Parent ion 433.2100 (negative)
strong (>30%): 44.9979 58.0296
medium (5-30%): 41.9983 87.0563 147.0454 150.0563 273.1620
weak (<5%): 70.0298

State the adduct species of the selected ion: [M+HCOO]-
Candidate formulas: C13H28N10O2S (+0.1 ppm), C13H34ClN6O3P (-0.1 ppm), C20H34ClFN2S (+0.7 ppm), C20H28N4O4 (+1.9 ppm), C12H32N6O6S (+3.6 ppm); 34 CHNOPSFCl formulas within 5 ppm
Based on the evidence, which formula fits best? C20H28N4O4
Putative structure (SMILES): COc1cc(C)ccc1C(=O)N1CCC2(NC(=O)CCNC(N)=O)CCCC12
Which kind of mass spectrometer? Orbitrap ID-X
Collision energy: 60% (normalized)
